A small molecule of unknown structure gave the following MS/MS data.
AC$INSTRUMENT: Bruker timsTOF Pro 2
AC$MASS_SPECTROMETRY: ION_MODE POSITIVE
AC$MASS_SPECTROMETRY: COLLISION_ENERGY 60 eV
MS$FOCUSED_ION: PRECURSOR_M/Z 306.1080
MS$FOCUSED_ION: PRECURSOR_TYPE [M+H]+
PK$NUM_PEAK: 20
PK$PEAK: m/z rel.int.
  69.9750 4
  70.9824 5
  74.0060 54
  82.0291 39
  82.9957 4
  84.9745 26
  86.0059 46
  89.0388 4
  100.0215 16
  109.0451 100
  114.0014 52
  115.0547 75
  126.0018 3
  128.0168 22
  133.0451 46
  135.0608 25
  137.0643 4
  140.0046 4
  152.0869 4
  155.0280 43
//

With [M+H]+ as the ion type, we get M = 306.1080 - 1.0073 = 305.1007.
Formula: C15H16FN3OS, +3.0 ppm, RDBE 9 (one of 43 candidates at 10 ppm).
Fragment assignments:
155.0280 C6H7N2OS+, loss of C9H10FN
133.0451 C9H6F+, loss of C6H11N3OS
115.0547 C9H7+, loss of C6H10FN3OS
109.0451 C7H6F+, loss of C8H11N3OS; fluorobenzyl
82.0291 C4H4NO+, loss of C11H13FN2S
Here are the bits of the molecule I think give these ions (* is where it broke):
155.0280 *C(=O)c1c(C)nsc1NC
133.0451 *C1CC1c1cccc(F)c1
115.0547 *c1cccc(C2CC2*)c1
109.0451 *C(*)c1cccc(F)c1
We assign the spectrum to N-[2-(3-fluorophenyl)cyclopropyl]-3-methyl-5-(methylamino)-1,2-thiazole-4-carboxamide, formula C15H16FN3OS, SMILES CNc1snc(C)c1C(=O)NC1CC1c1cccc(F)c1.
